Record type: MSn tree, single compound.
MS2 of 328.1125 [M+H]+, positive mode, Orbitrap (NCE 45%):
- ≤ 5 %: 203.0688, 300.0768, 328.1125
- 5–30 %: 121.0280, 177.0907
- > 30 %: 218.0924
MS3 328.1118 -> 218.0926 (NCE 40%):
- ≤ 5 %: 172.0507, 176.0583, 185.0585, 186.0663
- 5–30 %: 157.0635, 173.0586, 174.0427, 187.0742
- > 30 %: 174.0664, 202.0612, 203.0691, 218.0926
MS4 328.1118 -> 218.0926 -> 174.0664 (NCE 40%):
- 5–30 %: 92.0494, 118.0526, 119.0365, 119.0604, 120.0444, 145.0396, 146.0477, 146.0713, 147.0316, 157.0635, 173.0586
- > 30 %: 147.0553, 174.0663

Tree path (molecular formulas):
C17H18N3O2S+ -(C6H6S)-> C11H12N3O2+ -(C2H4O)-> C9H8N3O+
Chemical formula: C17H17N3O2S
What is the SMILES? COc1cc2ncnc(N3CCc4sccc4C3)c2cc1OC
